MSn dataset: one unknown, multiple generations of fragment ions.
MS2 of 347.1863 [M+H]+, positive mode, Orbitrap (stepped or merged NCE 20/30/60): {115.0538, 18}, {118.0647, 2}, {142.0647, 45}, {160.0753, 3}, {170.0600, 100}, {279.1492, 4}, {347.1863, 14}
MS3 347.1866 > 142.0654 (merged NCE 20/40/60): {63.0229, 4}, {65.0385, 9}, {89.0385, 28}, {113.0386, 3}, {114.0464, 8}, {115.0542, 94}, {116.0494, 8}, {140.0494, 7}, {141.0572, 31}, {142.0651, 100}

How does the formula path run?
C21H23N4O+ -(C11H15N3O)-> C10H8N+
{"formula": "C21H22N4O", "smiles": "O=C(c1ccc(-n2cccc2)cc1)N1C2CCC1CC(n1cccn1)C2"}
